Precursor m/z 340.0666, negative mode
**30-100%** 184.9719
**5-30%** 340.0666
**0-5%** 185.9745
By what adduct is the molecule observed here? [M-H]-
Formula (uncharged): C14H20BrN3O2
Formula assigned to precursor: C14H19BrN3O2-
Which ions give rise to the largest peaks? 184.9719 C6H6BrN2-
What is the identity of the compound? 3-(3-bromo-2-methylpyridin-4-yl)-1-[(2-methyloxan-2-yl)methyl]urea
Tentative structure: Cc1nccc(NC(=O)NCC2(C)CCCCO2)c1Br
Which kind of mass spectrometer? Bruker timsTOF Pro 2
Which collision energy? 20 eV
CCS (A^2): 173.4
